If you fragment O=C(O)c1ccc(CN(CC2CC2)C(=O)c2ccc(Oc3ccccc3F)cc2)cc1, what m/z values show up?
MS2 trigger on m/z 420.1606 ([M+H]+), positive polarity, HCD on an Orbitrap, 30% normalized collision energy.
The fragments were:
55.0540 (4, C4H7+), 135.0438 (58, C8H7O2+), 215.0505 (100, C13H8FO2+), 286.1247 (5, C17H17FNO2+), 366.1144 (3, C21H17FNO4+), 420.1621 (6, C25H23FNO4+)
